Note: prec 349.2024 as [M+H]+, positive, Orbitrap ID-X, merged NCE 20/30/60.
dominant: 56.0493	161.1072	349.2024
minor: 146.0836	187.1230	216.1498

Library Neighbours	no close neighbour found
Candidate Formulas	C21H24N4O (+0.3 ppm), C15H29ClF4N2 (-1.2 ppm), C18H33FOS2 (-1.6 ppm), C21H32S2 (+1.7 ppm), C20H28O5 (+4.2 ppm); 19 CHNOPSFCl formulas within 5 ppm
Formula	C21H24N4O
Fragments	187.1230 C12H15N2+; 161.1072 C10H13N2+; 56.0493 C3H6N+
Smiles	Cc1ccc(NC(=O)N2CC(n3c(C(C)C)nc4ccccc43)C2)cc1
